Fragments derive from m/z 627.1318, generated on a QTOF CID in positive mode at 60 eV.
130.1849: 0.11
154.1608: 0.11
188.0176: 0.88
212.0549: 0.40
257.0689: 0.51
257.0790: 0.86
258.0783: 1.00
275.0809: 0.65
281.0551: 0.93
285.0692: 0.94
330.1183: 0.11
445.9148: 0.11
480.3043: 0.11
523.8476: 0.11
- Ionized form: [2M+Na]+
- What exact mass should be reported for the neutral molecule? 302.0725
- What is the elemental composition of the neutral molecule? C15H14N2O3S
- Main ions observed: 285.0692 C15H13N2O2S+
- Give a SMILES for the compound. O=C(O)c1ccc(C(=O)N2CCCC2c2ccsc2)cn1
